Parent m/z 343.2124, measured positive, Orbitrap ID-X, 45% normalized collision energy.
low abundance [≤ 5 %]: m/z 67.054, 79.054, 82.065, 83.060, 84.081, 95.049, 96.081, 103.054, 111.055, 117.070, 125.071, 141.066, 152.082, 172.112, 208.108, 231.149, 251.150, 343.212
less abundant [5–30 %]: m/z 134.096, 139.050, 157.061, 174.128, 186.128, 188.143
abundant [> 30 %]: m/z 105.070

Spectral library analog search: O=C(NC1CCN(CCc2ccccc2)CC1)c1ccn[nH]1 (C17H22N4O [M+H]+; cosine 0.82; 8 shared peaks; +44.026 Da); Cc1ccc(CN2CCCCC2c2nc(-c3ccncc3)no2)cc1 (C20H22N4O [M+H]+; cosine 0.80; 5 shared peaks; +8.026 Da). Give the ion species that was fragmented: [M+H]+. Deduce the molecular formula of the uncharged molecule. C19H26N4O2. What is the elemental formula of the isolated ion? C19H27N4O2+. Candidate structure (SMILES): CN1N=C(C(=O)NCC2CCN(CCc3ccccc3)C2)CCC1=O.
